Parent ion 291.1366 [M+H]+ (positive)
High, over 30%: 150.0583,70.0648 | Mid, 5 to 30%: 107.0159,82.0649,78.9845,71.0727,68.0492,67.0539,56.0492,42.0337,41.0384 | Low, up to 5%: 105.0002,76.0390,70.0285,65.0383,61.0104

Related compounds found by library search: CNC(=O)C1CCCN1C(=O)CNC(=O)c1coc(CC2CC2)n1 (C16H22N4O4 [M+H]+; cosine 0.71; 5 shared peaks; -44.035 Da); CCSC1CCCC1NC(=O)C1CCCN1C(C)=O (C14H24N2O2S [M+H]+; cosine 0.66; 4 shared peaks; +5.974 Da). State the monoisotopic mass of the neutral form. 290.1300. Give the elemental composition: C12H22N2O4S. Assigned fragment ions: 150.0583 C5H12NO2S+; 70.0648 C4H8N+; 67.0539 C5H7+. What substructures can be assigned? sulfone, methoxy, urea. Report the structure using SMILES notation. COC1(CNC(=O)N2CCS(=O)(=O)CC2C)CCC1. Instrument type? Orbitrap ID-X. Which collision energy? NCE 60.
